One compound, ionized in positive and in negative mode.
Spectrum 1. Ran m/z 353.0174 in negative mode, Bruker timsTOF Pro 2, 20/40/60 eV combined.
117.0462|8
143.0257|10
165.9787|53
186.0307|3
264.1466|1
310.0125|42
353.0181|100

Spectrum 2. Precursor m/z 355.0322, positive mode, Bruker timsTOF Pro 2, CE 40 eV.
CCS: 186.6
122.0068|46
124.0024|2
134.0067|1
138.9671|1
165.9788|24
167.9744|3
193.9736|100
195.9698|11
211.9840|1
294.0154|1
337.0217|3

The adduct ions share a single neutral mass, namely 354.0247 from 353.0174 as [M-H]-; 354.0249 from 355.0322 as [M+H]+.
1. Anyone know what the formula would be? C16H10N4O2S2
2. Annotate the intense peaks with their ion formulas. from the [M+H]+ precursor, 337.0217 C16H9N4OS2+, 193.9736 C8H4NOS2+, 165.9788 C7H4NS2+
3. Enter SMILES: n1coc(-c2cccc(NC(=O)c3csc(-c4cccs4)n3)c2)n1
